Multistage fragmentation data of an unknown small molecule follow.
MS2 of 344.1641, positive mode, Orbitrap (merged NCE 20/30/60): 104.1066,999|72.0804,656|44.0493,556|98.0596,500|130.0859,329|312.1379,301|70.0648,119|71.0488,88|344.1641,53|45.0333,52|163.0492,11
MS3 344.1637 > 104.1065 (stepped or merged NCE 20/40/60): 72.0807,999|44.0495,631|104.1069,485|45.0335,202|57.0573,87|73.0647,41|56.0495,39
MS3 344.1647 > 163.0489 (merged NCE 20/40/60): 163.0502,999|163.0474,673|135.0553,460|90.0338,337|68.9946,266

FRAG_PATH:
C15H26N3O4S+ -(C10H12N2O3S)-> C5H14NO+
1. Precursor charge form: [M+H]+
2. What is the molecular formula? C15H25N3O4S
3. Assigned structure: COCCCN(C)C(=O)Nc1ccc(S(=O)(=O)N(C)C)c(C)c1
